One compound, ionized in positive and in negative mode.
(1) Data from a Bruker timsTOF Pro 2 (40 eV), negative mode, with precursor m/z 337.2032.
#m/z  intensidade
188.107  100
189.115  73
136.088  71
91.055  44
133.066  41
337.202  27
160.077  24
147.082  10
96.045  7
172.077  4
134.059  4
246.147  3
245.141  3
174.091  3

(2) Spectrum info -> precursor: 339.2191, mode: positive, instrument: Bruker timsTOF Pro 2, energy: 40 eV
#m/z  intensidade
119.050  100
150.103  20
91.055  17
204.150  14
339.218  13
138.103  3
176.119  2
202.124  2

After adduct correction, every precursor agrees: 338.2105 from 337.2032 as [M-H]-; 338.2118 from 339.2191 as [M+H]+.
Deduce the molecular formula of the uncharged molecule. C20H26N4O
Fragment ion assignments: from the [M+H]+ precursor, 204.150 C12H18N3+, 150.103 C8H12N3+, 138.103 C7H12N3+, 119.050 C8H7O+, 91.055 C7H7+
Structure, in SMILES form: Cc1ccccc1C(=O)NC1CCN(c2ccnc(C(C)C)n2)CC1
Name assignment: 2-methyl-N-{1-[2-(propan-2-yl)pyrimidin-4-yl]piperidin-4-yl}benzamide
